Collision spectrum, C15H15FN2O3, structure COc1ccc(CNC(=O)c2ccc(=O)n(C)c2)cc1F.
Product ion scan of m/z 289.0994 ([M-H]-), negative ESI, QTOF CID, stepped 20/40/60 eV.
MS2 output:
[108.046 32](C6H6NO-) [136.021 20](C7H3FNO-) [138.036 33](C7H5FNO-) [152.052 22](C8H7FNO-) [180.047 14](C9H7FNO2-) [273.069 8](C14H10FN2O3-) [274.076 27](C14H11FN2O3-) [289.100 100](C15H14FN2O3-)
CCS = 173.2
